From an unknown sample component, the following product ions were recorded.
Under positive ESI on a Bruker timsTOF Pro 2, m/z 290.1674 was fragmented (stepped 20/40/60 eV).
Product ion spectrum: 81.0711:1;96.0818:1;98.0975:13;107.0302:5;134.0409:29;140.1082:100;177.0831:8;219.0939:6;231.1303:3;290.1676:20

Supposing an [M+H]+ ion, M works out to 290.1674 - 1.0073 = 289.1601 Da.
Candidates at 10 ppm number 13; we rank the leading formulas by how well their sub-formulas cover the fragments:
C16H20FN3O +3.7 ppm, 100%
C11H23N5O2S +10.0 ppm, 97%
C13H21F2N3O2 -0.2 ppm, 71%
C14H25FNO2P -2.0 ppm, 69%
C16H20FN3O accounts for m/z 107.0302 as C7H4F+, something the runner-up C11H23N5O2S cannot do.
Formula C16H20FN3O matches the most product ion signal (+3.7 ppm, 8 rings plus double bonds).
My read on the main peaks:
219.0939 C12H12FN2O+, loss of C4H9N
177.0831 C10H10FN2+, loss of C6H11NO
140.1082 C8H14NO+, loss of C8H7FN2
134.0409 C8H5FN+, loss of C8H16N2O
107.0302 C7H4F+, loss of C9H17N3O
98.0975 C6H12N+, loss of C10H9FN2O
Fragment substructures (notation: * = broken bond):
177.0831 *CCN(*)Cc1ccc(F)cc1C#N
140.1082 *CCN(CC(*)(C)C)C(C)=O
134.0409 *Cc1ccc(F)cc1C#N
107.0302 *Cc1ccc(F)cc1*
The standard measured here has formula C16H20FN3O and structure CC(=O)N1CCN(Cc2ccc(F)cc2C#N)C(C)(C)C1.
